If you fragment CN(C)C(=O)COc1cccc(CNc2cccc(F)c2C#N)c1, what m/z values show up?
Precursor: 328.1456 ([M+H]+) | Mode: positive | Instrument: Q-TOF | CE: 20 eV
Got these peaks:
192.1024|100
121.0653|63
164.1078|28
161.0606|5
149.0590|4
328.1467|3
93.0703|3
91.0543|2
